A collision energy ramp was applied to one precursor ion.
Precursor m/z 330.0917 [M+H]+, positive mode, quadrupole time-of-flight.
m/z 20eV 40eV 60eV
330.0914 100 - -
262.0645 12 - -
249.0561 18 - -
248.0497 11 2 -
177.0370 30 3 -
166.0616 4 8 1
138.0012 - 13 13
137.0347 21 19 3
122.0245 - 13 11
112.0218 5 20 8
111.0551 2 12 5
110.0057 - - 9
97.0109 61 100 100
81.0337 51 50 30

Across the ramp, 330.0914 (C16H16N3O3S+) is the base peak at the low end and 97.0109 (C5H5S+) at the high end.
1. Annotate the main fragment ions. 262.0645 C12H12N3O2S+; 248.0497 C11H10N3O2S+; 177.0370 C10H9OS+; 138.0012 C6H4NOS+; 137.0347 C6H5N2O2+; 122.0245 C6H4NO2+; 112.0218 C5H6NS+; 111.0551 C5H7N2O+
2. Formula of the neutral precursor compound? C16H15N3O3S
3. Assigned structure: Cn1nc(C(=O)N(Cc2ccco2)Cc2cccs2)ccc1=O
